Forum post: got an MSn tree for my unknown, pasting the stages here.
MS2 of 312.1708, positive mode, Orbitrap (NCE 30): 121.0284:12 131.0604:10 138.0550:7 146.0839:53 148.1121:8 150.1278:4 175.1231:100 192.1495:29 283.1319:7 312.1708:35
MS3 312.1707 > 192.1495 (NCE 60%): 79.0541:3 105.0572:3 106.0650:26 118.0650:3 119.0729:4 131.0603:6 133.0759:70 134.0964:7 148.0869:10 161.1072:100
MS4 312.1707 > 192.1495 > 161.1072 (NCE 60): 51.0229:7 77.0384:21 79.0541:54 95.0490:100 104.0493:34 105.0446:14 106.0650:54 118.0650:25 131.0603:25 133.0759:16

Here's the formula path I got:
C18H22N3O2+ -(C7H4O2)-> C11H18N3+ -(CH5N)-> C10H13N2+
Q: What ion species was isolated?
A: [M+H]+
Q: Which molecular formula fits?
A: C18H21N3O2
Q: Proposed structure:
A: CCN(CC)c1ccc(C=NNC(=O)c2ccc(O)cc2)cc1
